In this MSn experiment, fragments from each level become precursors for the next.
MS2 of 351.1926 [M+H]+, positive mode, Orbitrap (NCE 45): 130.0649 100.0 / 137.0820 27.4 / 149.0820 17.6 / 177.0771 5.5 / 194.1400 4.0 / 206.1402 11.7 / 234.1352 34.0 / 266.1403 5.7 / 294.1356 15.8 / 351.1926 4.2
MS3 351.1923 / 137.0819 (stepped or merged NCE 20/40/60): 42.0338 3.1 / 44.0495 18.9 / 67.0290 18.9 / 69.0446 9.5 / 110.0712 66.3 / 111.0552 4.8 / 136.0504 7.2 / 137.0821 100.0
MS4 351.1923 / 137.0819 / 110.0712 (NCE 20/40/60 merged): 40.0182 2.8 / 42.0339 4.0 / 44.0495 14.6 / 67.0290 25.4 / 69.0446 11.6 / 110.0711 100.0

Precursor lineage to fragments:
C19H23N6O+, minus C13H14N2O gives C6H9N4+, minus CHN gives C5H8N3+
Composition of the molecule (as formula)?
C19H22N6O
Structure, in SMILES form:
CN1CCN(c2cc(NC(=O)Cn3ccc4ccccc43)ncn2)CC1
